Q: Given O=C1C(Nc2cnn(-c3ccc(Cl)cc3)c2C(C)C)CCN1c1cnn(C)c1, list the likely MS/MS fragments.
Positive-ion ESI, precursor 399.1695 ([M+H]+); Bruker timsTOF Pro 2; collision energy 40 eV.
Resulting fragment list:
262.1109;36 = C14H17ClN3+
235.0871;53 = C15H11N2O+
231.0684;39 = C13H12ClN2+
220.0640;84 = C11H11ClN3+
219.0685;77 = C12H12ClN2+
184.1001;36 = C12H12N2+
180.0580;86
164.0825;55 = C8H10N3O+
138.0110;100
136.0970;31
110.0717;58 = C5H8N3+
